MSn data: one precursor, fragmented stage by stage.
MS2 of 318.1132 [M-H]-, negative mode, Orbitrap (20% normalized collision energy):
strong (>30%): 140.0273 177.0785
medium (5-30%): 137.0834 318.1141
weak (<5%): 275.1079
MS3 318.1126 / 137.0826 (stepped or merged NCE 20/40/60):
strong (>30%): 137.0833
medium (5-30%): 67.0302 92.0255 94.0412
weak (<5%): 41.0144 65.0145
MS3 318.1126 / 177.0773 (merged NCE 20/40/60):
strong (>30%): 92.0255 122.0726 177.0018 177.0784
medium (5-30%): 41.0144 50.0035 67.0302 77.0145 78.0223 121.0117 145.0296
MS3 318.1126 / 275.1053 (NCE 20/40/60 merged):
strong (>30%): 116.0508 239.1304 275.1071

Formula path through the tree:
C15H17ClN5O-, minus C9H8ClNO gives C6H9N4-
C15H17ClN5O-, minus C7H8ClN gives C8H9N4O-
C15H17ClN5O-, minus CHNO gives C14H16ClN4-
FORMULA	C15H18ClN5O
SMILES	Cc1ccc(NC(=O)NCc2ccnc(N(C)C)n2)cc1Cl
